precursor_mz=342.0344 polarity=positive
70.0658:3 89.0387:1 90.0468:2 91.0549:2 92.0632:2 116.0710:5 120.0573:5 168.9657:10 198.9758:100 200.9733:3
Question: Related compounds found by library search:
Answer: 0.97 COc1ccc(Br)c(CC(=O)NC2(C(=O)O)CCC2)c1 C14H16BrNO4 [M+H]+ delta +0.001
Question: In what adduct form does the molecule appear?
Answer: [M+H]+
Question: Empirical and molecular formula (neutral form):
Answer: C14H16BrNO4
Question: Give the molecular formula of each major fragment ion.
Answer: 198.9758 C8H8BrO+, 168.9657 C7H6Br+, 116.0710 C5H10NO2+
Question: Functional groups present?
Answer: carboxylic acid; amide; methoxy; benzene ring; aryl bromide
Question: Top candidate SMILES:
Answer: C1CC1N(CC(=O)O)C(=O)Cc1cc(OC)ccc1Br
Question: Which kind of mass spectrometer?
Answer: Bruker timsTOF Pro 2
Question: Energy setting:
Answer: 40 eV
Question: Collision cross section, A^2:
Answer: 165.6
